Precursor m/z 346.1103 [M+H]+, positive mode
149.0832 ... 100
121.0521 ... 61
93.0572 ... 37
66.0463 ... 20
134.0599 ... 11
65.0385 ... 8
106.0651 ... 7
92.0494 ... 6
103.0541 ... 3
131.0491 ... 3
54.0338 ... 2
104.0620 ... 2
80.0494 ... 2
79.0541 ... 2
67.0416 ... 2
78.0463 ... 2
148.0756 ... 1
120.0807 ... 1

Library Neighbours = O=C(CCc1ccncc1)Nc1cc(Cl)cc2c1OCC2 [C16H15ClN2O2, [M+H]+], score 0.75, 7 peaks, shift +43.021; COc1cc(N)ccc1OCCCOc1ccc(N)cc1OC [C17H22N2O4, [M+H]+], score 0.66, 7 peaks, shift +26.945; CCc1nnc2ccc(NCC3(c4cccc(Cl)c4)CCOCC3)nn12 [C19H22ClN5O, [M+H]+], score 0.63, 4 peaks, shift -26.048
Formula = C18H19NO4S
Smiles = O=S(=O)(Nc1cccc2c1OCCC2)c1ccc2c(c1)CCCO2
Instrument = Orbitrap ID-X, MSn scans merged into one pseudo-MS2
Collision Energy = NCE 15/20/40/60 merged
